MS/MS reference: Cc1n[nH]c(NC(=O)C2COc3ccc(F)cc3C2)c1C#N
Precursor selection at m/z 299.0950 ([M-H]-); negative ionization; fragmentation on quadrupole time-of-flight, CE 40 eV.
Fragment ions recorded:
strong (>30%): 121.052 [C5H5N4-] 133.052 [C6H5N4-]
medium (5-30%): 106.041 [C5H4N3-] 137.041 [C8H6FO-] 147.031 [C6H3N4O-] 151.056 [C9H8FO-] 165.036 [C9H6FO2-]
weak (<5%): 90.010 [C4N3-] 131.036 [C6H3N4-]
CCS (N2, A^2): 169.3
